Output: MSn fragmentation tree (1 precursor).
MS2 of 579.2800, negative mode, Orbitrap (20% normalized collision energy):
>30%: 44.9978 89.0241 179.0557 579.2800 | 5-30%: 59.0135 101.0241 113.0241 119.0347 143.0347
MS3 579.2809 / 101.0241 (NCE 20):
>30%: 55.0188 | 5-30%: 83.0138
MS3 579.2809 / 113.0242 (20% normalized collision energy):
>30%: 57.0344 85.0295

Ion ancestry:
C30H43O11-, minus C26H38O8 gives C4H5O3-
C30H43O11-, minus C25H38O8 gives C5H5O3-
Which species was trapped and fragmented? [M+HCOO]-. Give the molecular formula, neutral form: C29H42O9. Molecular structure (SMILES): CC12CCC(OC3OC(CO)C(O)C(O)C3O)CC1=CCC1C2CCC2(C)C(C3=CC(=O)OC3)CCC12O.
